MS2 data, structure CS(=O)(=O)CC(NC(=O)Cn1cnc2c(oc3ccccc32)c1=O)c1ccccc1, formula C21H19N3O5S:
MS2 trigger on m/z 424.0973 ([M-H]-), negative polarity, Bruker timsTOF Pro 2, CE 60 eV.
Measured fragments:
63.9630 <24> [O2S-]
77.9787 <51> [CH2O2S-]
78.9866 <34> [CH3O2S-]
93.0022 <100> [C2H5O2S-]
117.0356 <5> [C8H5O-]
118.0317 <4> [C4H8NOS-]
171.0550 <13> [C10H7N2O-]
185.0356 <46> [C10H5N2O2-]
Ion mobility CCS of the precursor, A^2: 202.2
